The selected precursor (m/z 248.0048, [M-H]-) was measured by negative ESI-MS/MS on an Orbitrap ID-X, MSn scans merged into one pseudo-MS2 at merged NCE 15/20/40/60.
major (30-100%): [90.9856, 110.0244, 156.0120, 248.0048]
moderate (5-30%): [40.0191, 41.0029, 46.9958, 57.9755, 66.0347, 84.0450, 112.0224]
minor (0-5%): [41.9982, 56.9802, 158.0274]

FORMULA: C8H11NO4S2
SMILES: OC(=O)CSCC(=O)NC1CCSC1=O
NAME: Erdosteine
